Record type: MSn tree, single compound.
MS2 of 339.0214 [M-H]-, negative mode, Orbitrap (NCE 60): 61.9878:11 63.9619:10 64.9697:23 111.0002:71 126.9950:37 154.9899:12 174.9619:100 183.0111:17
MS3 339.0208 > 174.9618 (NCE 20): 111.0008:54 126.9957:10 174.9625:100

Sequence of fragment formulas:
C14H12ClN2O4S- -(C8H8N2O2)-> C6H4ClO2S-
Q: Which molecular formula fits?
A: C14H13ClN2O4S
Q: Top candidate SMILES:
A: c1ccc(S(=O)(=O)N(CC(=O)O)Cc2ccccn2)cc1Cl
